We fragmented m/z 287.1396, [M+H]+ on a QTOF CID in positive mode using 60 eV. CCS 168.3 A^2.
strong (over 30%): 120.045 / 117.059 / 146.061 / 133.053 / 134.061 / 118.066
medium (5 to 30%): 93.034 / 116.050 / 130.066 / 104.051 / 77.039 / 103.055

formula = C16H18N2O3
smiles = CCC1CN(C(=O)c2oc(C)nc2C)c2ccccc2O1
